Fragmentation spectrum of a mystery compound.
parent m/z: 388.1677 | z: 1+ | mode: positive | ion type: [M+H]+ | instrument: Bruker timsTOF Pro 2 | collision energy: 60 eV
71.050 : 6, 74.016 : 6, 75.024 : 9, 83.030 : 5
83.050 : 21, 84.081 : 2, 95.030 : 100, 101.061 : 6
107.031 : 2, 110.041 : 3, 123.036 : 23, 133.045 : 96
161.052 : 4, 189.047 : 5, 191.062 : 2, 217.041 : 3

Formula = C20H22FN3O4
Rdbe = 11
Groups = amide, benzene ring, morpholine, aryl fluoride
Smiles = CCC1CN(C(=O)c2ccc(=O)n(-c3ccc(F)cc3)n2)CC2(CCOC2)O1
